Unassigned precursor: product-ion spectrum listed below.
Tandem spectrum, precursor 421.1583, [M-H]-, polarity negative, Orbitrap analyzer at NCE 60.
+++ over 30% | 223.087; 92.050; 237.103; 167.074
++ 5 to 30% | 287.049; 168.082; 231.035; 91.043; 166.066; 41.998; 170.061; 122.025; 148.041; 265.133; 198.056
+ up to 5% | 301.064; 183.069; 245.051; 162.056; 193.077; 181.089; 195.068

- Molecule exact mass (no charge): 422.1664
- Formula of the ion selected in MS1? C24H25N2O3S-
- Which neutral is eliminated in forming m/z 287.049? C10H14
- Diagnostic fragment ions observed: 41.998 = cyanate
- Elemental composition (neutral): C24H26N2O3S
- Which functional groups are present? amide; aniline nitrogen; sulfonamide; benzene ring
- What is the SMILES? CCCCN(Cc1ccccc1)C(=O)c1ccc(S(=O)(=O)Nc2ccccc2)cc1
